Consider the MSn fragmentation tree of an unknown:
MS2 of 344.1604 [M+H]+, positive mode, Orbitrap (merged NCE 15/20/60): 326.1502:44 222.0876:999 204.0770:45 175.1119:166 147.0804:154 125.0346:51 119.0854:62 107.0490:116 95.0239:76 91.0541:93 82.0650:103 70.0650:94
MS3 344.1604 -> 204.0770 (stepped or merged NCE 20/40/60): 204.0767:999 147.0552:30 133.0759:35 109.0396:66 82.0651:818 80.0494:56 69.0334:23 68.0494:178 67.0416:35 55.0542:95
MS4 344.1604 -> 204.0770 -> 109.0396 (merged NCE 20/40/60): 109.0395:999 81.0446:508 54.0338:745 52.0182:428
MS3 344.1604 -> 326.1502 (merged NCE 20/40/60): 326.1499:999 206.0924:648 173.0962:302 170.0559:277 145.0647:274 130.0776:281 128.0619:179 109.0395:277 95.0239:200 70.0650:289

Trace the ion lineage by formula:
C18H22N3O4+ -(C8H12O2)-> C10H10N3O2+ -(C5H5NO)-> C5H5N2O+
C18H22N3O4+ -(H2O)-> C18H20N3O3+
- Provide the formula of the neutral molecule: C18H21N3O4
- Deduced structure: CCOc1ccc(C2CCCN2C(=O)Cn2ccc(C(=O)O)n2)cc1
